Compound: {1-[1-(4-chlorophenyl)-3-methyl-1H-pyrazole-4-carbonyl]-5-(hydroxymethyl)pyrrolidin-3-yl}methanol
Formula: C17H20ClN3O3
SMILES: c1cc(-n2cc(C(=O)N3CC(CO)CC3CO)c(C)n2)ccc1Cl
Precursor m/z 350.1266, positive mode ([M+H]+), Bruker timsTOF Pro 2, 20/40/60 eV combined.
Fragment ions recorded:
111.0004 2 <C6H4Cl+>
114.0922 6 <C6H12NO+>
123.0003 4
138.0114 2
150.0112 9
176.0139 2
178.0066 2
219.0328 100 <C11H8ClN2O+>
350.1278 19 <C17H21ClN3O3+>
CCS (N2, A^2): 188.3
